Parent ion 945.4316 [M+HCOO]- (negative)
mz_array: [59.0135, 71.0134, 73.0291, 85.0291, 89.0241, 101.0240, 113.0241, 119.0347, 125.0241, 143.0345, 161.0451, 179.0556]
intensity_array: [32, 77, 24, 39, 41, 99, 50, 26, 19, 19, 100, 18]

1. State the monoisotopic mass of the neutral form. 900.4355
2. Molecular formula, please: C44H68O19
3. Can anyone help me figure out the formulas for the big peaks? 161.0451 C6H9O5-, 101.0240 C4H5O3-, 71.0134 C3H3O2-
4. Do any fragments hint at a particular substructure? 113.0241 = hexuronic-acid or hexose ring fragment; 59.0135 = acetate or sugar cross-ring ion
5. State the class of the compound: Steroid lactones
6. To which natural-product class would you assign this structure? Terpenoids / Steroids / Cardenolides
7. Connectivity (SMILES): COC1CC(OC2CCC3(C)C(CCC4C3CCC3(C)C(C5=CC(=O)OC5)C(OC(C)=O)CC43O)C2)OC(C)C1OC1OC(COC2OC(CO)C(O)C(O)C2O)C(O)C(O)C1O
8. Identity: challenge-055
9. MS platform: Orbitrap ID-X
10. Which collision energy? NCE 20/30/60 merged
